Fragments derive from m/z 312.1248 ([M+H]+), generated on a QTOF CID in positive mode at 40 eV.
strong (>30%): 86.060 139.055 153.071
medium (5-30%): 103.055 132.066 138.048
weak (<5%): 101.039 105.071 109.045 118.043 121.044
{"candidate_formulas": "C8H18FN7O3S (-0.2 ppm), C15H18FNO5 (+2.0 ppm), C9H19FN5O4P (+5.3 ppm), C14H19FN3O2P (-7.6 ppm), C13H17F4NO3 (+9.9 ppm); 38 CHNOPSFCl formulas within 10 ppm", "formula": "C15H18FNO5", "precursor_ion": "C15H19FNO5+", "diagnostic_ions": "109.045 = fluorobenzyl", "smiles": "C1C(C(=O)O)OCCN1C(=O)CCc1cccc(OC)c1F"}
